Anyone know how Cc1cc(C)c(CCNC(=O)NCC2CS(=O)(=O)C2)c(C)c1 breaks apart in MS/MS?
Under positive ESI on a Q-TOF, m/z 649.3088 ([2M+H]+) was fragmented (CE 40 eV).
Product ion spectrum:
(190.1230 43)
(147.1174 100)
(136.0436 63)
CCS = 245.8
